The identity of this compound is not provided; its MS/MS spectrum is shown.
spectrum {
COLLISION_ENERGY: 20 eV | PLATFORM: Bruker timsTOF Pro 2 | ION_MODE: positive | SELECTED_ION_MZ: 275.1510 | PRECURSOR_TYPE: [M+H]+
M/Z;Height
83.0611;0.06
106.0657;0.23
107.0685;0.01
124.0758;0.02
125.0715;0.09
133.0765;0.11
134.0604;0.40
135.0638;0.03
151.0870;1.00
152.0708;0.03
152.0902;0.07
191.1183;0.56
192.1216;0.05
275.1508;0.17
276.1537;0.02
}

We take [M+H]+, so the intact neutral weighs 275.1510 - 1.0073 = 274.1437 Da.
How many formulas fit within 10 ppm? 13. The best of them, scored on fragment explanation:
C11H19FN4O3 -1.4 ppm, 59%
C14H18N4O2 +2.7 ppm, 93%
C12H23N2O3P -3.3 ppm, 54%
C9H19ClN8 +5.8 ppm, 85%
C11H22N4O2S -9.6 ppm, 54%
The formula C14H18N4O2 best accounts for the observed fragments, at +2.7 ppm and RDBE 8.
Fragment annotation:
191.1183 C11H15N2O+, loss of C3H4N2O
151.0870 C8H11N2O+, loss of C6H8N2O
134.0604 C8H8NO+, loss of C6H11N3O
133.0765 C8H9N2+, loss of C6H10N2O2
125.0715 C6H9N2O+, loss of C8H10N2O
106.0657 C7H8N+, loss of C7H11N3O2
83.0611 C4H7N2+, loss of C10H12N2O2
Fragment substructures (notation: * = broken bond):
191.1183 *C(C)(C)NC(=O)c1cc(CC)ccn1
151.0870 *NC(=O)c1cc(CC)ccn1
134.0604 *C(=O)c1cc(CC)ccn1
125.0715 *C(C)(C)c1noc(C)n1
Formula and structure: C14H18N4O2; CCc1ccnc(C(=O)NC(C)(C)c2noc(C)n2)c1
